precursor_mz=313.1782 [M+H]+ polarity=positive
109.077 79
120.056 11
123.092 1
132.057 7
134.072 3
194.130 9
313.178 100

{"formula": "C16H20N6O", "fragments": "194.130 C10H16N3O+, 132.057 C7H6N3+, 120.056 C6H6N3+, 109.077 C6H9N2+", "smiles": "Cc1n[nH]c(C)c1C1COCCN1Cc1cnc2cnccn12", "instrument": "Bruker timsTOF Pro 2", "collision_energy": "20/40/60 eV combined", "ccs": "169.4"}
